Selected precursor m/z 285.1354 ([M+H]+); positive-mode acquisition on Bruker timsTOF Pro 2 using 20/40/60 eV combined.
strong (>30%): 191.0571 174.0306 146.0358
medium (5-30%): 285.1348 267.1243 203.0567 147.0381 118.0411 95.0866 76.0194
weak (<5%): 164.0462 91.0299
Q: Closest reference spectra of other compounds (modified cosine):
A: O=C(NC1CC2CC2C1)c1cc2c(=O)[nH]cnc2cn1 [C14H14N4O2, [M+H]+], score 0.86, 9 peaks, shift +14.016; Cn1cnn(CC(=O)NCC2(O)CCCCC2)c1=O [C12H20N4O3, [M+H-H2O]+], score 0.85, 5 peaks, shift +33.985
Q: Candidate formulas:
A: C8H16N10S (+0.4 ppm), C10H19F3N4S (-0.5 ppm), C12H17FN4O3 (-1.2 ppm), C15H16N4O2 (+2.8 ppm), C11H21FO7 (+3.5 ppm); 26 CHNOPSFCl formulas within 10 ppm
Q: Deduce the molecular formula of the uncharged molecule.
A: C15H16N4O2
Q: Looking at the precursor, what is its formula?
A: C15H17N4O2+
Q: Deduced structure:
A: O=c1[nH]cnc2cnc(C(=O)NCC3(C4CC4)CC3)cc12
